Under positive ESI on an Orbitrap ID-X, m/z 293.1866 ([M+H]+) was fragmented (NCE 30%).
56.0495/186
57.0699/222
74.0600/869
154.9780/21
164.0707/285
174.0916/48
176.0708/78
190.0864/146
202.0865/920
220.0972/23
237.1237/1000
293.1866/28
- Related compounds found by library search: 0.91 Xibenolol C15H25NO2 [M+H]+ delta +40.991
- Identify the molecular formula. C16H24N2O3
- Which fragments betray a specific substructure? 57.0699 = butyl cation
- How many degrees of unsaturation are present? 6
- Functional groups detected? lactam, alcohol, secondary amine, benzene ring
- 2D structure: CC(C)(C)NCC(O)COc1cccc2c1CCC(=O)N2
- Compound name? Carteolol
